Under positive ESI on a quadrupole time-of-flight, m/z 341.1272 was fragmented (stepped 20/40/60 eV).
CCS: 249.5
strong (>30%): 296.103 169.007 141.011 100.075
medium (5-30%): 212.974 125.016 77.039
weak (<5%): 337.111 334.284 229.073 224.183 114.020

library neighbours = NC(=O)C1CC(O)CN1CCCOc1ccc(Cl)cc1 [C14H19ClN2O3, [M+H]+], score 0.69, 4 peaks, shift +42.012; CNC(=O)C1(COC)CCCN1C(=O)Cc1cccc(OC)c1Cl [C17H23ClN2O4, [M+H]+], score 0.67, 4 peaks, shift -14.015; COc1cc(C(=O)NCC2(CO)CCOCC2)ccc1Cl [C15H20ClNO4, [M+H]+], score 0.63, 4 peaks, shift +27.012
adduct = [M+H]+
candidate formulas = C12H14F2N8O2 (-2.5 ppm), C16H21ClN2O4 (+2.8 ppm), C19H17FN2O3 (-7.0 ppm), C9H17F5N4O4 (+8.6 ppm); 73 CHNOPSFCl formulas within 10 ppm
formula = C16H21ClN2O4
smiles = CCOc1c(Cl)cccc1CC(=O)N1CC(OC)CC1C(N)=O
name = (2S,4S)-1-[2-(3-chloro-2-ethoxyphenyl)acetyl]-4-methoxypyrrolidine-2-carboxamide
